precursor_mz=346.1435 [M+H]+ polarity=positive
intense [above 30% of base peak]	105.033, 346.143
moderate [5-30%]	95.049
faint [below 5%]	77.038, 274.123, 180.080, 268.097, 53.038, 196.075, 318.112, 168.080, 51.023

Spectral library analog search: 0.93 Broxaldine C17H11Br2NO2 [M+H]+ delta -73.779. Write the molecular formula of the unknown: C22H19NO3. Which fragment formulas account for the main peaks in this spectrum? 274.123 C19H16NO+, 180.080 C13H10N+, 105.033 C7H5O+, 95.049 C6H7O+, 77.038 C6H5+. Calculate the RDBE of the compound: 14. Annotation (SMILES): CCOC(=O)c1ccc(N(C(=O)c2ccccc2)c2ccccc2)cc1. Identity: ethyl 4-(benzoylanilino)benzoate. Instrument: Orbitrap ID-X. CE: stepped or merged NCE 20/30/60.
